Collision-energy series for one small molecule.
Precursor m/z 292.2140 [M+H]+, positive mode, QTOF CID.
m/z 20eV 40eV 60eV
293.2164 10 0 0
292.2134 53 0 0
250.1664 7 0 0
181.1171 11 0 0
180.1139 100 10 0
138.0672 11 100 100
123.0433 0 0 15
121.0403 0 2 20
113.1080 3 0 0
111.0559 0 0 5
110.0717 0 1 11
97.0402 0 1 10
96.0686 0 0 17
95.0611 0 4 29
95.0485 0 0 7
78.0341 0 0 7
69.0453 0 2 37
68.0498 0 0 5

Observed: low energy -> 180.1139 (C9H14N3O+) base peak; high energy -> 138.0672 (C6H8N3O+) base peak.
{"fragments": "180.1139 C9H14N3O+, 138.0672 C6H8N3O+, 121.0403 C6H5N2O+, 110.0717 C5H8N3+, 96.0686 C5H8N2+, 95.0611 C5H7N2+, 69.0453 C3H5N2+", "formula": "C15H25N5O", "smiles": "Cc1nn(C(C)C)c(C)c1NC(=O)N(CCC#N)C(C)C"}
